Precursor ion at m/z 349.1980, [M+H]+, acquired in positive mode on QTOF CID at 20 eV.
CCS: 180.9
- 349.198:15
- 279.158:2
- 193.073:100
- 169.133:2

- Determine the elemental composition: C16H24N6O3
- Candidate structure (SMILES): C1CN(Cc2nc3c(c(=O)[nH]c(=O)n3C)n2C)CCN1C(=O)C(C)C
- Proposed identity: 3,7-dimethyl-8-{[4-(2-methylpropanoyl)piperazin-1-yl]methyl}-2,3,6,7-tetrahydro-1H-purine-2,6-dione
